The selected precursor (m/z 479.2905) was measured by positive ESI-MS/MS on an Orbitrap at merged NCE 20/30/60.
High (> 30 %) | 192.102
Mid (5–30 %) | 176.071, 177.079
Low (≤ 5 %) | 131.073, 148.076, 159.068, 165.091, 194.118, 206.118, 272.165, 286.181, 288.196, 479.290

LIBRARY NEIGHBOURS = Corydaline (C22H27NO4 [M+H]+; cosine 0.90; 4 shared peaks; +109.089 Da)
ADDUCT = [M+H]+
FORMULA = C29H38N2O4
FRAGMENTS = 288.196 C18H26NO2+; 192.102 C11H14NO2+; 177.079 C10H11NO2+; 176.071 C10H10NO2+; 165.091 C10H13O2+; 148.076 C9H10NO+
RDBE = 12
NAME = Dehydroemetine
SMILES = CCC1=C(CC2NCCc3cc(OC)c(OC)cc32)CC2c3cc(OC)c(OC)cc3CCN2C1
